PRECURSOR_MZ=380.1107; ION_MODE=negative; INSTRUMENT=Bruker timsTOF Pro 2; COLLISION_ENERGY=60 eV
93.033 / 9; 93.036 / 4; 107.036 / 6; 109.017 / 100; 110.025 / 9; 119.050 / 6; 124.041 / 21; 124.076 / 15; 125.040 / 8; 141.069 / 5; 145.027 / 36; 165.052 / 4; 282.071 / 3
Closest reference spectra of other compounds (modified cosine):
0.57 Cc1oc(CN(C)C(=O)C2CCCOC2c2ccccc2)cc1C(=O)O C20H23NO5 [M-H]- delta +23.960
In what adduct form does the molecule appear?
[M-H]-
Monoisotopic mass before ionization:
381.1188
Which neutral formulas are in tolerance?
C19H18F3NO4 (-2.1 ppm), C10H17F6N7S (+2.5 ppm), C10H26ClFN5O3PS (+3.5 ppm), C12H23F3NO7P (+4.1 ppm), C9H26Cl2N7O3P (-8.4 ppm); 122 CHNOPSFCl formulas within 10 ppm
Determine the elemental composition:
C19H18F3NO4
Major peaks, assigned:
165.052 C10H7F2-, 145.027 C7H4F3-, 125.040 C10H5-, 124.076 C7H10NO-, 124.041 C6H6NO2-
Which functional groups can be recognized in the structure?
carboxylic acid; amide; benzene ring; furan; trifluoromethyl
Candidate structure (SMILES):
Cc1oc(CN(C)C(=O)C2CC2c2ccccc2C(F)(F)F)cc1C(=O)O
Proper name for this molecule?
2-methyl-5-[(N-methyl-1-{2-[2-(trifluoromethyl)phenyl]cyclopropyl}formamido)methyl]furan-3-carboxylic acid
